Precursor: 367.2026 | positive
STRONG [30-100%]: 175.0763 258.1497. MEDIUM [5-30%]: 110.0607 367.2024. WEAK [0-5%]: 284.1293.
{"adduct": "[M+H]+", "neutral_mass": "366.1943", "formula": "C22H26N2O3", "fragments": "258.1497 C16H20NO2+, 175.0763 C11H11O2+, 110.0607 C6H8NO+", "smiles": "Cc1cnccc1OC1CCN(C(=O)c2cccc3c2OCC3(C)C)CC1", "instrument": "Bruker timsTOF Pro 2", "collision_energy": "20 eV", "ccs": "200.2"}
